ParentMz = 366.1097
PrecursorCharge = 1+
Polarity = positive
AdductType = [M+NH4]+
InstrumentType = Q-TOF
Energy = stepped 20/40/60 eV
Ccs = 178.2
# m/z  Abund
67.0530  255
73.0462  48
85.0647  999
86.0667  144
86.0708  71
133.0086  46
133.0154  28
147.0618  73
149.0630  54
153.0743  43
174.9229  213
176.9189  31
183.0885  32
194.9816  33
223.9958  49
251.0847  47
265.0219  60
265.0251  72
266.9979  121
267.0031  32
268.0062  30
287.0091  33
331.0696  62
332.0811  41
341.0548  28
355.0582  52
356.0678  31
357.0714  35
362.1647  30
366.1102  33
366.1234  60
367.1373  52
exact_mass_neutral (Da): 348.0755. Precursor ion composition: C14H19F3N3O3S+. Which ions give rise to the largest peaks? 332.0811 C14H15F3N2O2S+; 287.0091 C11H6F3N2O2S+; 267.0031 C11H5F2N2O2S+; 265.0251 C9H8F3N2O2S+; 194.9816 C8HF2N2S+; 85.0647 C5H9O+; 67.0530 C5H7+. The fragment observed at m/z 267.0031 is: C11H5F2N2O2S+. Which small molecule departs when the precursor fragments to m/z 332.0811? H4NO. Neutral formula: C14H15F3N2O3S. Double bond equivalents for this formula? 7. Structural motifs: nitrile, sulfonamide, benzene ring, aryl fluoride. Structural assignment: N#CCCN(C1CCOCC1)S(=O)(=O)c1cc(F)c(F)cc1F. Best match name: N-(2-cyanoethyl)-2,4,5-trifluoro-N-(oxan-4-yl)benzene-1-sulfonamide.
